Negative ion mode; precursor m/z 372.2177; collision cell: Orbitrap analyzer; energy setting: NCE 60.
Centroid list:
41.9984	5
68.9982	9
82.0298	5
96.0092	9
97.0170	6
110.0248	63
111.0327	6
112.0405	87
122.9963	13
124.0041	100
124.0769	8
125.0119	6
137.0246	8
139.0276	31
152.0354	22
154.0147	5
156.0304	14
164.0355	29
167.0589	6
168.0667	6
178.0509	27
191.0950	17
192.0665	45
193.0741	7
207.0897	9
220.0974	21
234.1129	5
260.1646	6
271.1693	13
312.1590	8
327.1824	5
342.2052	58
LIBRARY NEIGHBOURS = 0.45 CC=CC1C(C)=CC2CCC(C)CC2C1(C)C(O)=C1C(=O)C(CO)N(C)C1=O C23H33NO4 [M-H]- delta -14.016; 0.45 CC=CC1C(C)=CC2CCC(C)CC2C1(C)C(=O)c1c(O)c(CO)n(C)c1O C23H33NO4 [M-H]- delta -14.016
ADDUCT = [M-H]-
FORMULA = C22H31NO4
FRAGMENTS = 124.0041 C5H2NO3-, 112.0405 C5H6NO2-, 110.0248 C5H4NO2-
